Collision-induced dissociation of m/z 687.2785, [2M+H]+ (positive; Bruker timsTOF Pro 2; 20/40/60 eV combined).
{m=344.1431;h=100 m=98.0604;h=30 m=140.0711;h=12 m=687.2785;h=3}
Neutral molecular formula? C18H21N3O2S. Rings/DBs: 10. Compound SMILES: O=C(CC1CCCC(=O)N1)Nc1nc2c3c(ccc2s1)CCCC3. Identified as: N-{6H,7H,8H,9H-naphtho[1,2-d][1,3]thiazol-2-yl}-2-(6-oxopiperidin-2-yl)acetamide.
